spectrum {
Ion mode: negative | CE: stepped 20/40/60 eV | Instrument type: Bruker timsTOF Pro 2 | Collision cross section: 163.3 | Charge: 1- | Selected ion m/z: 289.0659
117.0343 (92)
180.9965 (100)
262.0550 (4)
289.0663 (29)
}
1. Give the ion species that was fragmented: [M-H]-
2. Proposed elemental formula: C14H14N2O3S
3. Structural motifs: nitrile; sulfonamide; benzene ring; furan
4. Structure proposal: CC1(C)CC1(C#N)NS(=O)(=O)c1cccc2ccoc12
